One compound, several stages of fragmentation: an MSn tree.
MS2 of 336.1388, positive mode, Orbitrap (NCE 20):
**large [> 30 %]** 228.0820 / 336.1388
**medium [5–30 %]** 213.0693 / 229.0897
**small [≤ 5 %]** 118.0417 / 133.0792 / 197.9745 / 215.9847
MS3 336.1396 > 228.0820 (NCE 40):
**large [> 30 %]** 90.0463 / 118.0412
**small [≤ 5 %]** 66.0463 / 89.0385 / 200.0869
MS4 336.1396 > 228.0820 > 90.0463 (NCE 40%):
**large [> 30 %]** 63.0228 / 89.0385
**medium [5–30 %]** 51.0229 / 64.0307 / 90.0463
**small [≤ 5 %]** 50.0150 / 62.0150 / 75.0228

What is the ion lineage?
C21H19FNO2+ -(C7H8O)-> C14H11FNO+ -(C7H5FNO)-> C7H6+
What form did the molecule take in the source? [M+H]+
State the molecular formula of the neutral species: C21H18FNO2
Give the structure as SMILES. Cc1cccc(OCc2ccc(C(=O)Nc3ccc(F)cc3)cc2)c1
